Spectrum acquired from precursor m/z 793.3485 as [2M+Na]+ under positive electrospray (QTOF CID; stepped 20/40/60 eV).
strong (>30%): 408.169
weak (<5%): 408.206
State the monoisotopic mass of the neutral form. 385.1802. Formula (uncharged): C21H24FN3O3.
